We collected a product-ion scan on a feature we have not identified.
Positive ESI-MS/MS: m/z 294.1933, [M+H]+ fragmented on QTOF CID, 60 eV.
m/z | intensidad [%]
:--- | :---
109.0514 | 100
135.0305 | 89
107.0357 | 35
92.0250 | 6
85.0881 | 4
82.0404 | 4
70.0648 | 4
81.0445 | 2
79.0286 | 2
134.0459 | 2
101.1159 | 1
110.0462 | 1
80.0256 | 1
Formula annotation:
C14H23N5O2
Which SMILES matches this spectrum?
CC(C)n1cc(C#N)c(NC(=O)NC(CO)C(C)(C)C)n1
